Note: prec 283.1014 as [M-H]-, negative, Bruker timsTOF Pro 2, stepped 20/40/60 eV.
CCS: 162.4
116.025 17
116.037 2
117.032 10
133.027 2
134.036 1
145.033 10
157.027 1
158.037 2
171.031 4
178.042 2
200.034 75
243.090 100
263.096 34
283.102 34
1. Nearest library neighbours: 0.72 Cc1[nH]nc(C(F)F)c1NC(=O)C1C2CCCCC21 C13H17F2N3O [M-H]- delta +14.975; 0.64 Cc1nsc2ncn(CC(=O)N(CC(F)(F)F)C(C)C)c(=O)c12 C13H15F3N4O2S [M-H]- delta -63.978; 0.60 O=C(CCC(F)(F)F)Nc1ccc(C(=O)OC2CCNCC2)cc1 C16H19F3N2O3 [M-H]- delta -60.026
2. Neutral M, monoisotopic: 284.1085
3. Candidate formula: C12H14F2N4O2
4. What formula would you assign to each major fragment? 263.096 C12H12FN4O2-; 243.090 C12H11N4O2-; 171.031 C8H3N4O-; 116.025 C6H2N3-
5. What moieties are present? amide; pyridine
6. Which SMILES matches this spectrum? c1ccn2c(=O)[nH]nc2c1C(=O)N(CC(F)F)C(C)C
